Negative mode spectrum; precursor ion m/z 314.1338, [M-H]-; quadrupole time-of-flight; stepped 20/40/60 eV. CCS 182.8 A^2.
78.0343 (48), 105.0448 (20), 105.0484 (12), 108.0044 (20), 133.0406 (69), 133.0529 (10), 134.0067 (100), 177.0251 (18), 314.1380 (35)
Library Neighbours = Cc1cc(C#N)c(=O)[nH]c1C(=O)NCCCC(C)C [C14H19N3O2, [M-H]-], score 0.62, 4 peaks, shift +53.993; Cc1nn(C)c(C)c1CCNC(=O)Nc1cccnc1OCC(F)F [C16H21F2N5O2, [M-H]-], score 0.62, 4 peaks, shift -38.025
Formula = C17H21N3OS
Fragments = 177.0251 C9H7NOS-; 133.0406 C7H5N2O-; 108.0044 C6H4S-; 105.0448 C6H5N2-; 78.0343 C5H4N-
Smiles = CCSc1ccc(C(C)NC(=O)NCc2ccncc2)cc1
